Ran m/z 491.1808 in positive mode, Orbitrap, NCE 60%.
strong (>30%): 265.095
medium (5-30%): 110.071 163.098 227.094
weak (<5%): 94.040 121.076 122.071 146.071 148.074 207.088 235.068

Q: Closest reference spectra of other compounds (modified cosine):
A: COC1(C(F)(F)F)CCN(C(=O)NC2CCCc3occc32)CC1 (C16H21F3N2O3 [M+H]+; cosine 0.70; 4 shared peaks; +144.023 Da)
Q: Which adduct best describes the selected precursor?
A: [M+H]+
Q: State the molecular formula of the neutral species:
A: C23H22F4N6O2
Q: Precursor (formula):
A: C23H23F4N6O2+
Q: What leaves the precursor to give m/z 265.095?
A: C9H11FN4O2
Q: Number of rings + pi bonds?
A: 14
Q: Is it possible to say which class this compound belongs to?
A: Bipyridines and oligopyridines
Q: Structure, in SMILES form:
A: Cc1cc(C(C)Nc2nccc(N3C(=O)OCC3C(C)F)n2)ncc1-c1ccnc(C(F)(F)F)c1
